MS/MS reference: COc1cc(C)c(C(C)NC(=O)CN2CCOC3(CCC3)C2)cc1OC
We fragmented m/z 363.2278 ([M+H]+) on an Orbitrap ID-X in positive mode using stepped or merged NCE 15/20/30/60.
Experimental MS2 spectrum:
above 30% of base peak	164.0832 [C10H12O2+]; 179.1067 [C11H15O2+]
5-30%	91.0541 [C7H7+]; 119.0854 [C9H11+]; 149.0596 [C9H9O2+]; 189.0711; 363.2278 [C20H31N2O4+]
below 5%	148.0883 [C10H12O+]
